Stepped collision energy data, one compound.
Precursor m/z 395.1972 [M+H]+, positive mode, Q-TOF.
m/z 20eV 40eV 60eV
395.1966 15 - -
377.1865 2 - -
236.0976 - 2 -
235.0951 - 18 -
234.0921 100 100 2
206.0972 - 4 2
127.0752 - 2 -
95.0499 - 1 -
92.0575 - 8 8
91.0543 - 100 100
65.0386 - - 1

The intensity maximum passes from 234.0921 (C16H12NO+) at low energy to 91.0543 (C7H7+) at high energy.
Determine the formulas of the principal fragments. 234.0921 C16H12NO+, 91.0543 C7H7+. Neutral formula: C23H26N2O4. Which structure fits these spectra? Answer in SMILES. c1(C(=O)NC2COCCC2(O)COC)cn(Cc2ccccc2)c2ccccc12. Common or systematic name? 1-benzyl-N-[4-hydroxy-4-(methoxymethyl)oxan-3-yl]-1H-indole-3-carboxamide.
